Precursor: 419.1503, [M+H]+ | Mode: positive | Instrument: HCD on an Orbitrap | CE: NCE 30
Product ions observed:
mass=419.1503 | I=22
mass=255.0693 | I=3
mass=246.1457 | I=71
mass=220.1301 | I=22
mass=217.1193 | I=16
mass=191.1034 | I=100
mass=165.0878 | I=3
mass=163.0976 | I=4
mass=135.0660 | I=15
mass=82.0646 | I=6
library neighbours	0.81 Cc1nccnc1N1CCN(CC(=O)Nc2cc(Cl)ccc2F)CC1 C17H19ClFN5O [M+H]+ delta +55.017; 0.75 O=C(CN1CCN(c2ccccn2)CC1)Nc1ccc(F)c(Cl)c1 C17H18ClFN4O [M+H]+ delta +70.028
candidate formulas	C18H20ClFN8O (-0.6 ppm), C16H30ClF2N2O2PS (+1.9 ppm), C22H27Cl2F3 (-2.8 ppm); 97 CHNOPSFCl formulas within 5 ppm
formula	C18H20ClFN8O
smiles	CCn1nnc2c(N3CCN(CC(=O)Nc4ccc(F)c(Cl)c4)CC3)ncnc21
